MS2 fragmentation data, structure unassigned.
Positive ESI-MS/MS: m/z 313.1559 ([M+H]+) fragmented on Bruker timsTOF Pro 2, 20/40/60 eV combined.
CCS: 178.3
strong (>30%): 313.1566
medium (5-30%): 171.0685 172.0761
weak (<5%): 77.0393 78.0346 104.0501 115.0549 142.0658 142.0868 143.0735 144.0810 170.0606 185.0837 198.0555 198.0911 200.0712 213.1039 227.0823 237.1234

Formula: C18H20N2O3
Smiles: CC1(C)CN(C(=O)c2ccnc(Oc3ccccc3)c2)CCO1
Name: 2,2-dimethyl-4-(2-phenoxypyridine-4-carbonyl)morpholine
